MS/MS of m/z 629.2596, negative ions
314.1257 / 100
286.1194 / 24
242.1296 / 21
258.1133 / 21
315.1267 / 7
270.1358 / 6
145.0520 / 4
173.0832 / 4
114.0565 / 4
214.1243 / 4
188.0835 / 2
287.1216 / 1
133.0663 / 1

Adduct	[2M-H]-
Formula	C15H17N5O3
Fragments	314.1257 C15H16N5O3-, 270.1358 C14H16N5O-, 173.0832 C9H9N4-, 145.0520 C7H5N4-, 114.0565 C5H8NO2-
Name	1-[2-(5-phenyl-2H-1,2,3,4-tetrazol-2-yl)propanoyl]pyrrolidine-3-carboxylic acid
Smiles	CC(C(=O)N1CCC(C(=O)O)C1)n1nnc(-c2ccccc2)n1
Instrument	Bruker timsTOF Pro 2
Collision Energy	40 eV
Ccs	247.8
